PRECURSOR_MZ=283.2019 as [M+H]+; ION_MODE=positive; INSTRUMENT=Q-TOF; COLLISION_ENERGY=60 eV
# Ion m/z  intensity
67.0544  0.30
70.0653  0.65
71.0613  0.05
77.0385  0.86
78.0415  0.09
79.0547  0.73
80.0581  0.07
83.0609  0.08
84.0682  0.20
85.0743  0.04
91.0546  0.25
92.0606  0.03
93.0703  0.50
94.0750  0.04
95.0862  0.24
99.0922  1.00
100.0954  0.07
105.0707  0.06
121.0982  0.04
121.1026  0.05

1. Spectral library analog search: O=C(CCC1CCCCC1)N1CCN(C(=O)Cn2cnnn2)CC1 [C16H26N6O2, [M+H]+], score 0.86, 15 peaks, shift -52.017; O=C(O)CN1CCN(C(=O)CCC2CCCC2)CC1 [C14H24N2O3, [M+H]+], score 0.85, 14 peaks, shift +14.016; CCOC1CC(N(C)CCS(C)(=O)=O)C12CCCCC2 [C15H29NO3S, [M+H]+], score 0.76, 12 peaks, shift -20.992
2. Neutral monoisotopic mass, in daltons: 282.1943
3. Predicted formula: C15H26N2O3
4. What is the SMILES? C(CC(=O)N1CCN(CC(=O)O)CC1)C1CCCCC1
